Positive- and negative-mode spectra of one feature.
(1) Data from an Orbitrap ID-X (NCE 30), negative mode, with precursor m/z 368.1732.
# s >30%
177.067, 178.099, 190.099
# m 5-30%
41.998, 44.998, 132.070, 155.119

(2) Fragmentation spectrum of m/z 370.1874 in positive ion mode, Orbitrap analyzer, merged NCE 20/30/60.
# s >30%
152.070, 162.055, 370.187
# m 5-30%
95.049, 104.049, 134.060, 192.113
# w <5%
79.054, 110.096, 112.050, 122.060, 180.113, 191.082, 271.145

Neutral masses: 369.1805 from 368.1732 as [M-H]-, 369.1801 from 370.1874 as [M+H]+.
Q: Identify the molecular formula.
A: C19H23N5O3
Q: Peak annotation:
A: from the [M-H]- precursor, 190.099 C10H12N3O-, 178.099 C9H12N3O-, 177.067 C9H9N2O2-, 132.070 C8H8N2-, 41.998 CNO-
Q: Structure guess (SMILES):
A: Cn1c(C2C(C3CC3)CCN2C(=O)c2cnc3c(c2)CCOC3)n[nH]c1=O
